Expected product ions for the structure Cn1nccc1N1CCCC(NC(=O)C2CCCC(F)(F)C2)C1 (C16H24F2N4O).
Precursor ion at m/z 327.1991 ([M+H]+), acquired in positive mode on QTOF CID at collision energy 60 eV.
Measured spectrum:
{77.0390, 20}, {79.0546, 49}, {95.0608, 22}, {96.0558, 29}, {99.0609, 100}, {108.0559, 54}
{110.0715, 47}, {134.0719, 32}, {136.0872, 22}, {148.0875, 46}, {149.0946, 27}, {164.1192, 45}
CCS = 177.0
